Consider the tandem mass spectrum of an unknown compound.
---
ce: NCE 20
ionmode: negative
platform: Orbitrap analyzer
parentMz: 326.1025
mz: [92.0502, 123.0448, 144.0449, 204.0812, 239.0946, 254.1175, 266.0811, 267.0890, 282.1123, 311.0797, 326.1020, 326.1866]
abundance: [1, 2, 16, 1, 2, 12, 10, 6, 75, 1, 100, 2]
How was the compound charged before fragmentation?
[M-H]-
Monoisotopic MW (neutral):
327.1107
PRECURSOR_FORMULA:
C18H16NO5-
Propose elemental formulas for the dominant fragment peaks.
282.1123 C17H16NO3-, 267.0890 C16H13NO3-, 266.0811 C16H12NO3-, 254.1175 C16H16NO2-, 144.0449 C9H6NO-
What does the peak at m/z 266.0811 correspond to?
C16H12NO3-
What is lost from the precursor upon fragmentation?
CO2 (carbon dioxide) to 282.1123
Formula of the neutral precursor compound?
C18H17NO5
Index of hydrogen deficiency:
11
Which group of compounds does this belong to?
Cinnamic acids and derivatives / Cinnamic acid amides
Functional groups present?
carboxylic acid, amide, methoxy, benzene ring
2D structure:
COc1ccc(C=CC(=O)Nc2ccccc2C(=O)O)cc1OC
What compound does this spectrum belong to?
tranilast
